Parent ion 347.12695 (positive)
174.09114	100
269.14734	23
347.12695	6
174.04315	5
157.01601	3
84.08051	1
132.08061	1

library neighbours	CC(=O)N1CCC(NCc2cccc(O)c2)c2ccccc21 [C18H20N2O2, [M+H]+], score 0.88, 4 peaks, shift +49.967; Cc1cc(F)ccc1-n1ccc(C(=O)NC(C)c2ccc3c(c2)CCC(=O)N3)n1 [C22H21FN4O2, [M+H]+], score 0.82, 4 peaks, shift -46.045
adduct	[M+H]+
candidate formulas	C17H19ClN4O2 (+0.1 ppm), C17H18F4O3 (+1.3 ppm), C11H20F2N2O8 (+2.6 ppm), C12H19ClF4N4O (+3.8 ppm), C16H23ClO6 (+3.9 ppm); 42 CHNOPSFCl formulas within 5 ppm
formula	C17H19ClN4O2
precursor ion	C17H20ClN4O2+
smiles	CC(=O)N1CCC(NC(=O)CCn2cc(Cl)cn2)c2ccccc21
instrument	Orbitrap ID-X
collision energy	NCE 15
